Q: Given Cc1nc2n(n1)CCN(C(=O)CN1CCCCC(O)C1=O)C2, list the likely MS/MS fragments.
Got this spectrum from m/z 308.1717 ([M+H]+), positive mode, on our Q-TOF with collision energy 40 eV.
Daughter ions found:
strong (>30%): 114.092 142.087
medium (5-30%): 85.066 170.082
weak (<5%): 70.066 96.082 139.098
CCS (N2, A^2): 163.8
